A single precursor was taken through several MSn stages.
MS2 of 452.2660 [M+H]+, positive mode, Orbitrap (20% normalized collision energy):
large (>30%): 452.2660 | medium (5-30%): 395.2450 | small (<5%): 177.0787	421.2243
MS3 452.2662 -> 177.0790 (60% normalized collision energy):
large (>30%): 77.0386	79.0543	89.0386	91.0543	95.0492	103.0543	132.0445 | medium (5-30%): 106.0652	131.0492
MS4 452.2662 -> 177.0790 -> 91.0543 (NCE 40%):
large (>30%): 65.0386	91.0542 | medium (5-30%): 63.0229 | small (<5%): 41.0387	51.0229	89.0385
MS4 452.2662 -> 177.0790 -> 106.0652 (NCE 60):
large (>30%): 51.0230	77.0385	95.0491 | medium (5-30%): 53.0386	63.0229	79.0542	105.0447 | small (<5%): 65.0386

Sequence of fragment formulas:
C25H34N5O3+ -(C15H23N4O)-> C10H11NO2+ -(C3H4NO2)-> C7H7+
C25H34N5O3+ -(C15H23N4O)-> C10H11NO2+ -(C3H3O2)-> C7H8N+
1. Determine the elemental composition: C25H33N5O3
2. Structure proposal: N1=C(c2ccc(N3CCN(C)CC3)cc2)c2cc(OC)c(OC)cc2CC(C)N1C(=O)NC
3. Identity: (rac)-BAY1238097
